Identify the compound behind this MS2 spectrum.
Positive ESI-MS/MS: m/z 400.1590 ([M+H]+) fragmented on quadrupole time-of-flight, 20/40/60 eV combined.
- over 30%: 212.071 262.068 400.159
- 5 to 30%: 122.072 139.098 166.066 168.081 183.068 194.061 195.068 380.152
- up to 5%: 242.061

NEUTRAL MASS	399.1507
PRECURSOR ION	C20H20F2N5O2+
FRAGMENTS	380.152 C20H19FN5O2+, 262.068 C14H10F2NO2+, 212.071 C13H10NO2+, 194.061 C13H8NO+, 168.081 C12H10N+, 166.066 C12H8N+, 139.098 C6H11N4+, 122.072 C6H8N3+
FORMULA	C20H19F2N5O2
RDBE	13
SMILES	O=C(NC1CCc2ncnn2C1)c1ccccc1Nc1ccc(OC(F)F)cc1
